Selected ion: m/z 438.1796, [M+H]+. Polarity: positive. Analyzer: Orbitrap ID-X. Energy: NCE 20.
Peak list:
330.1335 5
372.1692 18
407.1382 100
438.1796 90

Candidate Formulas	C14H28ClN9O3S (-0.3 ppm), C17H29F2N5O2S2 (-1.7 ppm), C22H24ClN7O (-1.7 ppm), C17H35ClF2NO3PS (-2.0 ppm), C19H24FN5O6 (+2.9 ppm); 87 CHNOPSFCl formulas within 5 ppm
Formula	C22H24ClN7O
Smiles	CNC(=O)c1ccccc1Nc1nc(Nc2ccc(N3CCNCC3)cc2)ncc1Cl
